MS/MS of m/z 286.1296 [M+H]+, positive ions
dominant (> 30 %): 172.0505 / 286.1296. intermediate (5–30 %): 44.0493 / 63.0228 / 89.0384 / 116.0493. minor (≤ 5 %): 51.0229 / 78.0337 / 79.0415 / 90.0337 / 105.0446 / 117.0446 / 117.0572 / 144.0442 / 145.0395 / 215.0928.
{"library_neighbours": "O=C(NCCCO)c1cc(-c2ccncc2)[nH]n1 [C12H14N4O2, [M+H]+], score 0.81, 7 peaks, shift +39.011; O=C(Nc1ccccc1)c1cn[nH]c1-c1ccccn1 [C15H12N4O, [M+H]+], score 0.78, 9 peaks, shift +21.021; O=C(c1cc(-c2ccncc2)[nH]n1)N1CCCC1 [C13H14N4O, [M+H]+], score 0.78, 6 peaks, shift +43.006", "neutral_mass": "285.1226", "formula": "C14H15N5O2", "smiles": "O=C1CN(C(=O)c2cn[nH]c2-c2ccncc2)CCCN1", "instrument": "Orbitrap ID-X, MSn scans merged into one pseudo-MS2", "collision_energy": "merged NCE 15/20/40/45/60"}
